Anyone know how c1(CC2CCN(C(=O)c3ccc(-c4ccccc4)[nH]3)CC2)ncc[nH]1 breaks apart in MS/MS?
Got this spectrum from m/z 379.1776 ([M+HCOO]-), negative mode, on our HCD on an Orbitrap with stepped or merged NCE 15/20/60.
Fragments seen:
strong (>30%): 164.120 333.172
medium (5-30%): 44.998 142.066
weak (<5%): 41.998 80.038
